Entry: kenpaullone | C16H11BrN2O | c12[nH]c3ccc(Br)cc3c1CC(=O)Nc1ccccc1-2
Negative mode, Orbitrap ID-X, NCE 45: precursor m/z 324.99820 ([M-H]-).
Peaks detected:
strong (>30%): 78.91837 324.99716
medium (5-30%): 41.99810 294.98663 297.00189
weak (<5%): 215.06113 245.07147 281.99161
